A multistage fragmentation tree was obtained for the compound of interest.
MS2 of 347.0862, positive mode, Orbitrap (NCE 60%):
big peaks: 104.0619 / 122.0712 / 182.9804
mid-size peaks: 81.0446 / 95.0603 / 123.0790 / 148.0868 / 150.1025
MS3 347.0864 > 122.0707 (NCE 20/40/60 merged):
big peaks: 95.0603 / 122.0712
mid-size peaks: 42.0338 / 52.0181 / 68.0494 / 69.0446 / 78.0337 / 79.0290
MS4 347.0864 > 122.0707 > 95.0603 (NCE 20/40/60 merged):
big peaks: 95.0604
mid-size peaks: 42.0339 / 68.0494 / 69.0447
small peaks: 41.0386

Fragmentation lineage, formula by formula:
C16H20BrN4+ -(C10H12BrN)-> C6H8N3+ -(CHN)-> C5H7N2+
Precursor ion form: [M+H]+. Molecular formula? C16H19BrN4. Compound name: 4-{4-[2-(4-bromophenyl)ethyl]piperazin-1-yl}pyrimidine. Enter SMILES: C(CN1CCN(c2ccncn2)CC1)c1ccc(Br)cc1.
